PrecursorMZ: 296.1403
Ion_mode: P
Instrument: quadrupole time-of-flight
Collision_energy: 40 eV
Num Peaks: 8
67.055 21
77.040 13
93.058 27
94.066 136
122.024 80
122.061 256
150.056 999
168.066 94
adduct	[M+H]+
formula	C17H17N3O2
groups	benzene ring
smiles	CCc1ccc(-c2noc(-c3coc(C4CCC4)n3)n2)cc1
